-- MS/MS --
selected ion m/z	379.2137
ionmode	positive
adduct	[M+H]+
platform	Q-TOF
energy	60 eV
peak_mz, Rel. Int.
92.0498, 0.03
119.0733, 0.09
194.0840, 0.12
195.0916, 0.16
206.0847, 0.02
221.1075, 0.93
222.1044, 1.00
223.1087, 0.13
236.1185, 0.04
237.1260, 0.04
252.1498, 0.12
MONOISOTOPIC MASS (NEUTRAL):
378.2056
Ion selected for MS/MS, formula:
C22H27N4O2+
List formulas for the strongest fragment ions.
252.1498 C16H18N3+, 221.1075 C15H13N2+, 195.0916 C13H11N2+
Can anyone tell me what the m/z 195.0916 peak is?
C13H11N2+
Which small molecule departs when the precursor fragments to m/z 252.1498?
C6H9NO2
Elemental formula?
C22H26N4O2
Hydrogen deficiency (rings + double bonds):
12
Which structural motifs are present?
urea; benzene ring; imidazole
Structure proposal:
CC(c1ccc(-n2cnc3ccccc32)cc1)N(C)C(=O)NC1CCOCC1
